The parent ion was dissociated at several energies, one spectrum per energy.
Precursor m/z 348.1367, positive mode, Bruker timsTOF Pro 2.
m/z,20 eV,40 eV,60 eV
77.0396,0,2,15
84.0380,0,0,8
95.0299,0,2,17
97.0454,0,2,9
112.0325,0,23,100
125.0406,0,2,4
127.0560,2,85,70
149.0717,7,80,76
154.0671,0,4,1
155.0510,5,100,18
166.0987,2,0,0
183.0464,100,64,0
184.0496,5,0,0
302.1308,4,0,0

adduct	[M+H]+
fragments	183.0464 C9H8FO3+; 155.0510 C8H8FO2+; 127.0560 C7H8FO+; 95.0299 C6H4F+
formula	C17H18FN3O4
smiles	COc1ccc(C(NC(=O)c2n[nH]c3c2CCCC3)C(=O)O)cc1F
